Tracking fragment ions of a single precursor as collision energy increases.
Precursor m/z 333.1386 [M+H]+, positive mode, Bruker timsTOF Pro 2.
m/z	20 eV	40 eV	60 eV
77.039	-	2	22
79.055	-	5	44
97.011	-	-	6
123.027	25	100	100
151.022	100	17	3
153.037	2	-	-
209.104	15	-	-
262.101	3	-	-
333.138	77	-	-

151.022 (C8H7OS+) dominates at low energy and 123.027 (C7H7S+) at high energy.
1. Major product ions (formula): 209.104 C9H13N4O2+, 151.022 C8H7OS+, 123.027 C7H7S+
2. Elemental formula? C16H20N4O2S
3. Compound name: 4-(3-cyclopropylthiophene-2-carbonyl)-2-(3-ethyl-1H-1,2,4-triazol-5-yl)morpholine
4. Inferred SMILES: CCc1n[nH]c(C2CN(C(=O)c3sccc3C3CC3)CCO2)n1
